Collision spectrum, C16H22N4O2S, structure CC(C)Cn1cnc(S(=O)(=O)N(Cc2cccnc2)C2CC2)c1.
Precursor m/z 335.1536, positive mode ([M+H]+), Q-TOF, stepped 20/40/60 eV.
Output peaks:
92.0502  644, 106.0658  91, 133.0768  111, 147.0924  96, 171.0594  111, 187.0545  91, 216.1503  93, 335.1545  999
CCS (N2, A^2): 182.1
